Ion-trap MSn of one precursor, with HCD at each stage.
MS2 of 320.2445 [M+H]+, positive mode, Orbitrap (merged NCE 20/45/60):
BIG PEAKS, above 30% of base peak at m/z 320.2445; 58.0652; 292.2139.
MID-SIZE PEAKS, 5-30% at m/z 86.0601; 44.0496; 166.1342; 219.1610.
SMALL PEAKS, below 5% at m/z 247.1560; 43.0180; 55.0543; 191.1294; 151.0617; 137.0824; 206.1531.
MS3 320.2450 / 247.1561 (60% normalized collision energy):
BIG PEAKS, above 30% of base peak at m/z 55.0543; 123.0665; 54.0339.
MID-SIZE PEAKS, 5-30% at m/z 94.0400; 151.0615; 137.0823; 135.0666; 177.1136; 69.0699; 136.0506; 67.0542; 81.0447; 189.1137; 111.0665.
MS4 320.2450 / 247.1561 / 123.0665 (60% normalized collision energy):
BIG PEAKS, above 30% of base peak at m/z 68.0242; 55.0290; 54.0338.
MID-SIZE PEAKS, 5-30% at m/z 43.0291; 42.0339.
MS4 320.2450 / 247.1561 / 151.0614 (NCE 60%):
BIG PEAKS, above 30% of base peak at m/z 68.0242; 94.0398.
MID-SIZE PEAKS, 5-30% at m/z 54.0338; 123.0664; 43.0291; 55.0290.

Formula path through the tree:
C17H30N5O+, minus C4H11N gives C13H19N4O+, minus C8H12O gives C5H7N4+
C17H30N5O+, minus C4H11N gives C13H19N4O+, minus C7H12 gives C6H7N4O+
Which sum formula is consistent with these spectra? C17H29N5O. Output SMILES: CC1CC(C)CN(c2nnc(C3CCC3)n2CC(=O)N(C)C)C1.
